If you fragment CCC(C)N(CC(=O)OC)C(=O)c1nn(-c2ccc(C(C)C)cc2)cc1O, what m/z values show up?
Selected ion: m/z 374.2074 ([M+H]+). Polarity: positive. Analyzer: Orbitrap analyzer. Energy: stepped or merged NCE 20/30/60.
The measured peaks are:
{"mass": [90.0548, 132.0443, 146.0964, 146.1173, 186.0788, 229.0972, 247.1077, 318.1449], "abundance": [7.2, 9.2, 13.7, 23.7, 7.0, 100.0, 40.2, 51.7], "ann": ["C3H8NO2+", "", "", "C7H16NO2+", "C11H10N2O+", "C13H13N2O2+", "", "C16H20N3O4+"]}
